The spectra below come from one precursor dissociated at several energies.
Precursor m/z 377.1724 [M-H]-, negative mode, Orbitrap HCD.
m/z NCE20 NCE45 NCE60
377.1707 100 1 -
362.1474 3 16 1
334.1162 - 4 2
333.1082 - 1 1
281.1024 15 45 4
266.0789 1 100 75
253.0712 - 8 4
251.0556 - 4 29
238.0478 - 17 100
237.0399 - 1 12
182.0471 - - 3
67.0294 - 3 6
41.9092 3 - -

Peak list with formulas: 362.1474 C19H18N6O2-, 281.1024 C15H13N4O2-, 266.0789 C14H10N4O2-, 251.0556 C13H7N4O2-
What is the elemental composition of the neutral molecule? C20H22N6O2
Identify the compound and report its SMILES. CCn1nccc1C(=O)Nc1cc(-c2cc3c(OC)cccc3n2CC)[nH]n1
